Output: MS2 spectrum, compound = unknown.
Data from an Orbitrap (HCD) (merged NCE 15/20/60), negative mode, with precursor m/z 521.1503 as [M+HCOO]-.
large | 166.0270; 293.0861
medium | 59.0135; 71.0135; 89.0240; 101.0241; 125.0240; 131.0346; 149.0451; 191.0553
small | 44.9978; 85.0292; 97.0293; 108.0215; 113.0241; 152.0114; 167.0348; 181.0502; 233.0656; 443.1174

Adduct [M+HCOO]- -> M = 521.1503 - 44.9982 = 476.1521 Da
Neutral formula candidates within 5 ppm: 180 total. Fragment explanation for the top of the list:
C23H18F2N8O2 0.0 ppm, 100%
C14H29N4O12P +0.3 ppm, 100%
C17H20N10O7 +1.0 ppm, 100%
C20H28O13 -1.9 ppm, 100%
Tie-break: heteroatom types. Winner C20H28O13 (-1.9 ppm, RDBE 7); runner-up C17H20N10O7 needs more element kinds.
Fragment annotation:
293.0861 C11H17O9-, loss of C10H12O6
191.0553 C7H11O6-, loss of C14H18O9
166.0270 C8H6O4-, loss of C13H23O11
149.0451 C5H9O5-, loss of C16H20O10
131.0346 C5H7O4-, loss of C16H22O11
125.0240 C6H5O3-, loss of C15H24O12
89.0240 C3H5O3-, loss of C18H24O12
71.0135 C3H3O2-, loss of C18H26O13
59.0135 C2H3O2-, loss of C19H26O13; acetate or sugar cross-ring ion
Likely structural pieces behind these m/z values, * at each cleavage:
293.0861 *C1OC(COC2OCC(O)C(O)C2O)C(O)C(O)C1O
191.0553 *OC(*)COC1OCC(O)C(O)C1O
149.0451 *OC1OCC(O)C(O)C1O
131.0346 *C1OCC(O)C(O)C1O
Identified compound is Primeverin; C20H28O13; C1(O)C(Oc2cc(OC)ccc2C(=O)OC)OC(COC2OCC(O)C(O)C2O)C(O)C1O
Q: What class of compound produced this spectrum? Organooxygen compounds / Carbohydrates and carbohydrate conjugates
